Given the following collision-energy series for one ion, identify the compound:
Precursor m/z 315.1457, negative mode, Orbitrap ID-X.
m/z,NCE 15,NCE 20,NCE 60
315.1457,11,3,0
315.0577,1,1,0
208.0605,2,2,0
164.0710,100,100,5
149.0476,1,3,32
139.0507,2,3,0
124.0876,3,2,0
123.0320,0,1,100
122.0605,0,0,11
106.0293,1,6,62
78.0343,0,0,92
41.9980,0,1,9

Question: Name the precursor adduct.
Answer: [M-H]-
Question: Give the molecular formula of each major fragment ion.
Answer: 164.0710 C9H10NO2-, 149.0476 C6H5N4O-, 122.0605 C7H8NO-, 106.0293 C6H4NO-, 78.0343 C5H4N-
Question: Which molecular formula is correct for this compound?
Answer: C16H20N4O3
Question: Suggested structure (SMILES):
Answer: C1(C)(C)Oc2ccc(NC(=O)Nc3cn(C)nc3CC)cc2O1
